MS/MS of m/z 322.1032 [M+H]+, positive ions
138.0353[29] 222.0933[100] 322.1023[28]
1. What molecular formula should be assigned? C15H16FN3O2S
2. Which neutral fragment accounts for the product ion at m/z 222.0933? C3H4N2S
3. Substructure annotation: amide; benzene ring; thiazole; aryl fluoride
4. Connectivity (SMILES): CC(C)CC(=O)Nc1ccc(C(=O)Nc2nccs2)cc1F
5. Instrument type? Bruker timsTOF Pro 2
6. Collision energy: 20 eV
7. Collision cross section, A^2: 183.3
